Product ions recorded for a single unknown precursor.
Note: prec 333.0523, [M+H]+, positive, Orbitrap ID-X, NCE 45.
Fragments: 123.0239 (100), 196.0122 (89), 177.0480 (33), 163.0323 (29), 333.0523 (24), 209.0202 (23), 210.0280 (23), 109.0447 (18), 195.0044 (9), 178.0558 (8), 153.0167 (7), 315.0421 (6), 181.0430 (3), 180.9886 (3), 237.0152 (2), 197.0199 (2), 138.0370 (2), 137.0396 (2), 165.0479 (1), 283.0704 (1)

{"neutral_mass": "332.0453", "precursor_ion": "C16H14FN2OS2+", "formula": "C16H13FN2OS2", "rdbe": "11", "groups": "ketone; thioether; benzene ring; thiophene; pyrimidine; aryl fluoride", "smiles": "C(Sc1ncnc2sc(C)c(C)c12)C(=O)c1ccccc1F", "name": "2-[(5,6-dimethylthieno[2,3-d]pyrimidin-4-yl)sulfanyl]-1-(2-fluorophenyl)ethanone"}
